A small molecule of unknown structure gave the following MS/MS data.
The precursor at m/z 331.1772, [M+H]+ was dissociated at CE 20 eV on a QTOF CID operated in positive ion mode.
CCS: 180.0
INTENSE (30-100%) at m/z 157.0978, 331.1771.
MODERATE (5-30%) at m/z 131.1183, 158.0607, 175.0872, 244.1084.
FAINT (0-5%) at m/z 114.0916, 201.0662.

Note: [M+H]+ assumed; M = 331.1772 - 1.0073 = 330.1699 Da.
We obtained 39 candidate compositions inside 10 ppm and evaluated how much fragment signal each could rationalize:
C17H22N4O3 +2.2 ppm, 100%
C11H23N8O2P +5.3 ppm, 94%
C12H22F4N4O2 +6.2 ppm, 81%
C10H19FN10O2 +6.9 ppm, 95%
With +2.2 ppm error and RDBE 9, C17H22N4O3 fits the fragments better than the alternatives.
Reading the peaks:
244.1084 C13H14N3O2+, loss of morpholine (C4H9NO)
175.0872 C10H11N2O+, loss of C7H12N2O2
158.0607 C10H8NO+, loss of C7H15N3O2
157.0978 C7H13N2O2+, loss of C10H10N2O
131.1183 C6H15N2O+, loss of C11H8N2O2
114.0916 C6H12NO+, loss of C11H11N3O2
Substructure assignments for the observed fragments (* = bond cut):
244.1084 *CCNC(=O)NCc1coc(-c2ccccc2)n1
175.0872 *NCc1coc(-c2ccccc2)n1
158.0607 *Cc1coc(-c2ccccc2)n1
157.0978 *C(=O)NCCN1CCOCC1
All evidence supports C17H22N4O3 with the connectivity C1COCCN1CCNC(=O)NCc1coc(-c2ccccc2)n1.
